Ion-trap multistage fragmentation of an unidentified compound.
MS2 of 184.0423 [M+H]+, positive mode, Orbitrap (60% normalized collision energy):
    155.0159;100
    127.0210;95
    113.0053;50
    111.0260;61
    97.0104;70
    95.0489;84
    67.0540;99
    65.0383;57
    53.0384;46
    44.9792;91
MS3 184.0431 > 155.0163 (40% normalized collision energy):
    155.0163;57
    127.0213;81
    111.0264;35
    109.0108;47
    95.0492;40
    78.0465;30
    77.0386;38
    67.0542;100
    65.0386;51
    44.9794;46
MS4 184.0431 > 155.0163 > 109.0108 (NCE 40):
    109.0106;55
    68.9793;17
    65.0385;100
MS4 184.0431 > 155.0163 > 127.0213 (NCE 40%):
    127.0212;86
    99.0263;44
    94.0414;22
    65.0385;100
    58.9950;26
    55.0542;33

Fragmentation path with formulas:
C8H10NO2S+ -(CH3N)-> C7H7O2S+ -(CH2O2)-> C6H5S+
C8H10NO2S+ -(CH3N)-> C7H7O2S+ -(CO)-> C6H7OS+
FORMULA	C8H9NO2S
SMILES	O=C(O)c1cc2c(s1)CCNC2
